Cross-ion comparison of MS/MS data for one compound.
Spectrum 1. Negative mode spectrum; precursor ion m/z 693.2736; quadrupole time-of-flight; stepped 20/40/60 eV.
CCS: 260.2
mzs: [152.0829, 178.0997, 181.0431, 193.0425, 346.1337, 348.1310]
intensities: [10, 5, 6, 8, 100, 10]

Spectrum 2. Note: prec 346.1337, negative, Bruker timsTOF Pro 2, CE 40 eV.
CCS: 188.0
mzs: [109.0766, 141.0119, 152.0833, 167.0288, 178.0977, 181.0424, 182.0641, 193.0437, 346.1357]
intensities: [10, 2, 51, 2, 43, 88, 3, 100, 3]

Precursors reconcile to 347.1404 from 693.2736 as [2M-H]-; 347.1410 from 346.1337 as [M-H]-.
Molecular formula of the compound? C18H22ClN3O2
Major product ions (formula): from the [M-H]- precursor, 193.0437 C11H10ClO-, 181.0424 C10H10ClO-, 178.0977 C9H12N3O-, 152.0833 C7H10N3O-, 109.0766 C6H9N2-
Q: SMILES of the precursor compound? CCc1nn(C)cc1C(=O)N1CCC(c2cc(C)c(Cl)cc2O)C1
